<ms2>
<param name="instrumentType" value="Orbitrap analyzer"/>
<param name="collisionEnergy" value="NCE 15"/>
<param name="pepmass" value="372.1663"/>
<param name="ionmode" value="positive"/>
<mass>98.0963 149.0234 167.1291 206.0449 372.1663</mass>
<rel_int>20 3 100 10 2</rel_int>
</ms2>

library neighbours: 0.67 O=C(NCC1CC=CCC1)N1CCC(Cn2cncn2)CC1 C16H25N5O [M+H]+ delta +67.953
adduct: [M+H]+
neutral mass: 371.1594
formula: C18H21N5O4
rdbe: 11
smiles: O=C(NCC(=O)N1CCC(Cn2ccnn2)CC1)c1ccc2c(c1)OCO2
